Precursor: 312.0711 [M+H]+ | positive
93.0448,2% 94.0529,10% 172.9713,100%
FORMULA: C13H18BrN3O
FRAGMENTS: 172.9713 C5H6BrN2+; 94.0529 C5H6N2+
SMILES: CC1(C)CCCC1NC(=O)Nc1ccncc1Br
NAME: 1-(3-bromopyridin-4-yl)-3-(2,2-dimethylcyclopentyl)urea
INSTRUMENT: Bruker timsTOF Pro 2
COLLISION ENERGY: 40 eV
CCS: 170.8
